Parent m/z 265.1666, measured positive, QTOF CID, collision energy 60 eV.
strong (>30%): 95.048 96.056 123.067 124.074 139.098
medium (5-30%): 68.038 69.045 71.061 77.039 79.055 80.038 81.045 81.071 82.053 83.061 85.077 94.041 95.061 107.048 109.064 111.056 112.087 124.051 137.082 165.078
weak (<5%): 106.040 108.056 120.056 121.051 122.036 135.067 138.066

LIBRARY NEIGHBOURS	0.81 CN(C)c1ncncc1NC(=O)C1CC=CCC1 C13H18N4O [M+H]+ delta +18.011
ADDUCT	[M+H]+
CANDIDATE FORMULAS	C13H20N4O2 (+2.6 ppm), C11H25N2O3P (-3.6 ppm), C13H28OS2 (+4.4 ppm), C8H21ClN8 (+5.9 ppm); 7 CHNOPSFCl formulas within 10 ppm
FORMULA	C13H20N4O2
PRECURSOR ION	C13H21N4O2+
SMILES	CN(C)c1ncncc1NC(=O)C1CCCOCC1
